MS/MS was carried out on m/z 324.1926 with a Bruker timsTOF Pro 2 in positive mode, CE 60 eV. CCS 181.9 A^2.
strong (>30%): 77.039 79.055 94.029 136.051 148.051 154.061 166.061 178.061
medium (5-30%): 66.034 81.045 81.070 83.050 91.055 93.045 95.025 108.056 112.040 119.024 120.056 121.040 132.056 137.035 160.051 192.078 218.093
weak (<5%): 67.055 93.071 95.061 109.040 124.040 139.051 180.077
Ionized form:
[M+H]+
Mass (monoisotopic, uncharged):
323.1845
Which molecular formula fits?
C16H25N3O4
Top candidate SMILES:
CCOC(=O)c1cnc(NC(COC)C2CCOCC2)nc1C
